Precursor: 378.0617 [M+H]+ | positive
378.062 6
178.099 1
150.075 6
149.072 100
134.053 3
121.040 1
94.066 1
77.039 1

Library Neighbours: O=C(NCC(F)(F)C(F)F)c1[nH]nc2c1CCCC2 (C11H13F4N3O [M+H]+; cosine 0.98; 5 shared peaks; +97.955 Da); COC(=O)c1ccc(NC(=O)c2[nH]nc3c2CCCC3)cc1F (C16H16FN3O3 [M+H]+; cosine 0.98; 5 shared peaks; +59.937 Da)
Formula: C17H17BrFN3O
Fragments: 149.072 C8H9N2O+; 134.053 C9H7F+
Smiles: C(=O)(NC1CC1c1ccc(Br)c(F)c1)c1[nH]nc2c1CCCC2
Instrument: Bruker timsTOF Pro 2
Collision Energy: stepped 20/40/60 eV
Ccs: 187.6
